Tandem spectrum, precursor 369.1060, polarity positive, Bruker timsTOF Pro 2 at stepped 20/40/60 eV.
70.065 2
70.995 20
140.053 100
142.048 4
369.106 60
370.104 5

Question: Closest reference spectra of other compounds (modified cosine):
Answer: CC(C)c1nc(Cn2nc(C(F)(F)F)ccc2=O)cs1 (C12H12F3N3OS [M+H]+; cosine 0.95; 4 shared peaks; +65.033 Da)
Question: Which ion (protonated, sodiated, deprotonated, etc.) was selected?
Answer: [M+H]+
Question: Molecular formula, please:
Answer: C15H20N4O3S2
Question: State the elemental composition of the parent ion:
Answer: C15H21N4O3S2+
Question: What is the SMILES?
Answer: C(c1csc(C(C)C)n1)n1cnc2c(c1=O)CCN(S(C)(=O)=O)C2
